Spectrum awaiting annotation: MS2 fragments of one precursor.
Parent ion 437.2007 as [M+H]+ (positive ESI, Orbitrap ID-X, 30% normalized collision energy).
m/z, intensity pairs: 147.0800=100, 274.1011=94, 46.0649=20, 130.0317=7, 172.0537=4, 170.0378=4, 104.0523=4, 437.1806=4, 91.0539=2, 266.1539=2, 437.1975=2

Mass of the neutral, [M+H]+ basis: 437.2007 - 1.0073 = 436.1934 Da
Even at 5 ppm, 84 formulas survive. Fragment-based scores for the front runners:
C15H30FN8O2PS 0.0 ppm, 100%
C24H28N4O2S +0.3 ppm, 100%
C21H29FN4O3S -2.3 ppm, 100%
Equal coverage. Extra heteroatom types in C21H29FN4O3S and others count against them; C24H28N4O2S stands (+0.3 ppm, RDBE 13).
Interpreting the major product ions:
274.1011 C14H16N3OS+, loss of C10H13NO
172.0537 C6H10N3OS+, loss of C18H19NO
170.0378 C6H8N3OS+, loss of C18H21NO
147.0800 C10H11O+, loss of C14H18N4OS
104.0523 C4H10NS+, loss of C20H19N3O2
We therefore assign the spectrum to CC(C)c1ccc(C(=O)NC(Cc2ccccc2)c2nnc(N3CCSCC3)o2)cc1, a compound of formula C24H28N4O2S.
